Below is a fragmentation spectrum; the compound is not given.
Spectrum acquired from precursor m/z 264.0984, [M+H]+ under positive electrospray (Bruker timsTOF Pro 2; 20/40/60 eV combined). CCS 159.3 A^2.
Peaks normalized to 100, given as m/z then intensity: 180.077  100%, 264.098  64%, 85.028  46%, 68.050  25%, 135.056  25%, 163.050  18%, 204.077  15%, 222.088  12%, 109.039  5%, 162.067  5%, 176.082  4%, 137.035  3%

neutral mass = 263.0906
precursor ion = C12H14N3O4+
fragments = 222.088 C10H12N3O3+; 204.077 C10H10N3O2+; 180.077 C8H10N3O2+; 163.050 C8H7N2O2+; 135.056 C7H7N2O+; 109.039 C5H5N2O+; 85.028 C4H5O2+; 68.050 C4H6N+
formula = C12H13N3O4
rdbe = 8
groups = lactone; amide; pyrimidine
smiles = O=C1CC(NC(=O)c2cc(=O)[nH]c(C3CC3)n2)CO1
name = 2-cyclopropyl-6-oxo-N-[(3S)-5-oxooxolan-3-yl]-1,6-dihydropyrimidine-4-carboxamide
